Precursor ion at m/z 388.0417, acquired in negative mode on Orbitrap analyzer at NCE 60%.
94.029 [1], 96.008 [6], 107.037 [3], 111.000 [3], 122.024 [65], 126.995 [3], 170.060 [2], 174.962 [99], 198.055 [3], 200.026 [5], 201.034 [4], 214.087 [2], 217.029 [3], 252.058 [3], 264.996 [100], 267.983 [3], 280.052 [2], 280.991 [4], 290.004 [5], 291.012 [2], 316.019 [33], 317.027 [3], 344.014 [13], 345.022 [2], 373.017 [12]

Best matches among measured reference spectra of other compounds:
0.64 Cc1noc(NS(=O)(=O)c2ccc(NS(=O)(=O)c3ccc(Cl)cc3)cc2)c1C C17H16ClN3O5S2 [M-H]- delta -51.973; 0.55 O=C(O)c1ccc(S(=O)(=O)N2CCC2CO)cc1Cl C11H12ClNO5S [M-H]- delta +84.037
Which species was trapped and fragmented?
[M-H]-
Which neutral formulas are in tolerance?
C19H16ClNO4S (+0.3 ppm), C12H10ClF6N5O (+3.0 ppm), C13H12FN3O10 (-4.4 ppm); 93 CHNOPSFCl formulas within 5 ppm
What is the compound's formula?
C19H16ClNO4S
What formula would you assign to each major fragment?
373.017 C18H12ClNO4S-, 344.014 C17H11ClNO3S-, 198.055 C12H8NO2-, 174.962 C6H4ClO2S-, 111.000 C6H4Cl-, 107.037 C6H5NO-
Which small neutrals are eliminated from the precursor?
CH3 (a methyl radical) to 373.017
List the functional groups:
methoxy, aniline nitrogen, sulfonamide, benzene ring, aryl chloride
Putative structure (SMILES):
COc1ccc(Oc2ccc(NS(=O)(=O)c3ccc(Cl)cc3)cc2)cc1
